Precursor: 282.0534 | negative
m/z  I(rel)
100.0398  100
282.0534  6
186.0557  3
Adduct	[M-H]-
Formula	C13H14ClNO4
Fragments	100.0398 C4H6NO2-
Smiles	COc1ccc(CC(=O)NC2(C(=O)O)CC2)c(Cl)c1
Instrument	Bruker timsTOF Pro 2
Collision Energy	stepped 20/40/60 eV
Ccs	170.7
